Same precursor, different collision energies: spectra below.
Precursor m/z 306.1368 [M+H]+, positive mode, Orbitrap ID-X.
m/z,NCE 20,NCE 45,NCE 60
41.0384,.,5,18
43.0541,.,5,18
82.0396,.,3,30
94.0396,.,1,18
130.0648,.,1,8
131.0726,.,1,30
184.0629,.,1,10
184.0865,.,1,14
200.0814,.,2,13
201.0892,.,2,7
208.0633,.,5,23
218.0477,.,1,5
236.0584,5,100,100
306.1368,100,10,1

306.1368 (C16H21ClN3O+) rules the low-energy spectrum, and 236.0584 (C11H11ClN3O+) rules the high-energy one.
Peak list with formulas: 236.0584 C11H11ClN3O+, 208.0633 C10H11ClN3+, 200.0814 C11H10N3O+, 184.0865 C11H10N3+, 94.0396 C4H4N3+, 82.0396 C3H4N3+, 43.0541 C3H7+, 41.0384 C3H5+. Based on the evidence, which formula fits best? C16H20ClN3O. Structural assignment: Cc1c(Cl)cccc1-n1ccnc(NCCC(C)C)c1=O.
